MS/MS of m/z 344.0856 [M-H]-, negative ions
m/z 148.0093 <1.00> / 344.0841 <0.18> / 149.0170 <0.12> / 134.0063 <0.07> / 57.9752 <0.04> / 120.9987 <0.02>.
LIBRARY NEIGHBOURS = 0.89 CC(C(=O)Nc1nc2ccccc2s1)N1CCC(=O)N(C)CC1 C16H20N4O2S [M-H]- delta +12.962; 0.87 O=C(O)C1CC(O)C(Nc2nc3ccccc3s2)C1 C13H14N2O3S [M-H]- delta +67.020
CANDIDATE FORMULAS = C12H11N9O4 (-1.5 ppm), C20H15N3OS (-2.0 ppm), C11H14F2N7O2P (+4.1 ppm), C12H13F6N3O2 (+4.9 ppm); 44 CHNOPSFCl formulas within 5 ppm
FORMULA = C20H15N3OS
RDBE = 15
GROUPS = benzene ring; thiazole
SMILES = C(=NNc1nc2ccccc2s1)c1cccc(Oc2ccccc2)c1
INSTRUMENT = Orbitrap ID-X, MSn scans merged into one pseudo-MS2
COLLISION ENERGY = stepped or merged NCE 20/30/40/60
